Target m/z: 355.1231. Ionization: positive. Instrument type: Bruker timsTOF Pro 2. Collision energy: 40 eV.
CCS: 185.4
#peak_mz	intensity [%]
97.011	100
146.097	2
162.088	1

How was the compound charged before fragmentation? [M+H]+
Candidate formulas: C18H18N4O2S (+2.2 ppm), C10H14F4N8O2 (-5.0 ppm), C13H24ClF4O2P (+5.6 ppm), C20H19ClN2O2 (+6.5 ppm), C14H21ClF6O (-7.6 ppm); 95 CHNOPSFCl formulas within 10 ppm
Give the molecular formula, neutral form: C18H18N4O2S
Determine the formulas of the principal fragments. 97.011 C5H5S+
Best-matching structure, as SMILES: O=C(c1cn(Cc2cccs2)nn1)N1CCc2ccccc2C1CO
